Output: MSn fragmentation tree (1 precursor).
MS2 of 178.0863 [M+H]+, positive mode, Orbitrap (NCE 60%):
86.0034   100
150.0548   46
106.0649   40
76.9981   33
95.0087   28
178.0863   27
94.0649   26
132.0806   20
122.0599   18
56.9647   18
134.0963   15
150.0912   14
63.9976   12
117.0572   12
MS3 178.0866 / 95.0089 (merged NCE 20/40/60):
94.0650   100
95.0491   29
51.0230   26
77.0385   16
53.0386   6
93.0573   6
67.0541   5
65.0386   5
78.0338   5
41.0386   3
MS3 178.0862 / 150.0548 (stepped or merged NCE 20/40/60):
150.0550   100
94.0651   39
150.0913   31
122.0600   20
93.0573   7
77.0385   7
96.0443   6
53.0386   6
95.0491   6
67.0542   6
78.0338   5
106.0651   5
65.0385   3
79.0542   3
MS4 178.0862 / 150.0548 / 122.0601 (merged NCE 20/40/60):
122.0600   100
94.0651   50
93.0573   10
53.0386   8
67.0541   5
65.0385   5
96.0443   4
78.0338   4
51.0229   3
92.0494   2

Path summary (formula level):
C10H12NO2+, minus C2H4 gives C8H8NO2+, minus CO gives C7H8NO+
Identify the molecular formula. C10H11NO2
Annotated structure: O=C(O)c1ccnc2c1CCCC2
